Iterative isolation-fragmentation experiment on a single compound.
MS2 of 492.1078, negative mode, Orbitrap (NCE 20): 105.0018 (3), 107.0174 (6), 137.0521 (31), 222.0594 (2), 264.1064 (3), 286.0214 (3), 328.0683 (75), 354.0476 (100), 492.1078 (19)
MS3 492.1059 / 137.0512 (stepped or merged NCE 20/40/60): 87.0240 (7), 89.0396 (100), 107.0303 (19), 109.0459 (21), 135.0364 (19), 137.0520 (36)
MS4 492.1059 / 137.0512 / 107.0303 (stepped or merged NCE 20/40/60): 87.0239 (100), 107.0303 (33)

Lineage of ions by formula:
C22H23FN3O5S2-, minus C15H17NO5S2 gives C7H6FN2-, minus H2N2 gives C7H4F-
1. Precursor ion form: [M-H]-
2. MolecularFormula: C22H24FN3O5S2
3. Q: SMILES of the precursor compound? c1ccn2c(C(=O)NN=Cc3cccc(F)c3)c(S(=O)(=O)CCC)c(S(=O)(=O)CCC)c2c1
